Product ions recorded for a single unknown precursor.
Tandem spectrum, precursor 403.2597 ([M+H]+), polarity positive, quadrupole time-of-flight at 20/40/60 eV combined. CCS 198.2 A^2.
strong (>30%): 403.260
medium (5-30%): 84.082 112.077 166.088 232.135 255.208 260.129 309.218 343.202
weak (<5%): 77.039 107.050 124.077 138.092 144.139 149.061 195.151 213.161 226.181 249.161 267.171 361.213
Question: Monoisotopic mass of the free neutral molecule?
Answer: 402.2519
Question: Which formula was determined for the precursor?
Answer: C23H35N2O4+
Question: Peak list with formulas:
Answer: 260.129 C15H18NO3+, 255.208 C14H27N2O2+, 166.088 C9H12NO2+, 112.077 C6H10NO+, 84.082 C5H10N+
Question: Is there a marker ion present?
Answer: 84.082 = tetrahydropyridinium (piperidine type)
Question: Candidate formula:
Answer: C23H34N2O4
Question: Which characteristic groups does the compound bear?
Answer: amide, benzene ring, piperidine
Question: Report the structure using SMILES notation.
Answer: CC(C)OC1CCN(C(=O)C2CCCN(C(=O)CCOc3ccccc3)C2)CC1
